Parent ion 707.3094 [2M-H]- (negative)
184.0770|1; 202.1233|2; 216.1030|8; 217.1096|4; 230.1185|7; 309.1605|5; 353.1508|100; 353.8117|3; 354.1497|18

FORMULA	C20H22N2O4
FRAGMENTS	353.1508 C20H21N2O4-, 230.1185 C14H16NO2-, 216.1030 C13H14NO2-
RDBE	11
SMILES	O=C(NC1(C(=O)O)CCCCC1)c1cccc(OCc2cccnc2)c1
NAME	1-{3-[(pyridin-3-yl)methoxy]benzamido}cyclohexane-1-carboxylic acid
INSTRUMENT	Bruker timsTOF Pro 2
COLLISION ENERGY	20/40/60 eV combined
CCS	258.2
